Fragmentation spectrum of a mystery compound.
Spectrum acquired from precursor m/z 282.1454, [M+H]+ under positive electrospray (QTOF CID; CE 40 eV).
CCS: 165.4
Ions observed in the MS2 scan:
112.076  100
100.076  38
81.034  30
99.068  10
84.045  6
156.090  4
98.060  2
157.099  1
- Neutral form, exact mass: 281.1376
- Which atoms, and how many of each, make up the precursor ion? C13H20N3O4+
- Which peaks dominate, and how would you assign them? 112.076 C6H10NO+, 100.076 C5H10NO+, 81.034 C5H5O+
- Fragment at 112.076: C6H10NO+
- Loss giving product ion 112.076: C7H10N2O3
- Diagnostic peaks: 100.076 = methylene-morpholinium
- Which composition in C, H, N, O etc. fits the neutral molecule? C13H19N3O4
- Determine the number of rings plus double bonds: 6
- What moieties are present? amide, tertiary amine, morpholine, furan
- What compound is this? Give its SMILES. CC1OCCN(CC(=O)NCc2ccco2)C1C(N)=O
